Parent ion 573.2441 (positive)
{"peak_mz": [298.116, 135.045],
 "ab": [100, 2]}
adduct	[2M+Na]+
formula	C14H17N3O3
fragments	298.116 C14H17N3NaO3+
groups	amide, phenol, benzene ring
smiles	Cc1nc(C(C)(C)NC(=O)c2ccc(C)c(O)c2)no1
instrument	Bruker timsTOF Pro 2
collision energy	stepped 20/40/60 eV
ccs	234.6
